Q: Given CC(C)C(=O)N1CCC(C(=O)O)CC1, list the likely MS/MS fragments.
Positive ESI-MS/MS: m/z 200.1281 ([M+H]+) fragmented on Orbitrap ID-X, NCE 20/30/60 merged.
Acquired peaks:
ion at 41.038, 12 C3H5+; ion at 43.054, 15 C3H7+; ion at 55.054, 4 C4H7+; ion at 56.049, 8 C3H6N+; ion at 71.049, 3 C4H7O+; ion at 84.080, 20 C5H10N+; ion at 94.065, 3 C6H8N+; ion at 112.075, 31 C6H10NO+; ion at 130.086, 100 C6H12NO2+; ion at 200.128, 42 C10H18NO3+
